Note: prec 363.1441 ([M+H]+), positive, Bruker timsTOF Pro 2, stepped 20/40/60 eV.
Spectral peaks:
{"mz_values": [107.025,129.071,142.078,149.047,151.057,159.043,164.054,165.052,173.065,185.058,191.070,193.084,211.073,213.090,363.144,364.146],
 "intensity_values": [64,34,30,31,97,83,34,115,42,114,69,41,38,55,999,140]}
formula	C18H17F3N4O
precursor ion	C18H18F3N4O+
smiles	Cc1noc2ncnc(N3CCCC3(C)c3ccc(C(F)(F)F)cc3)c12
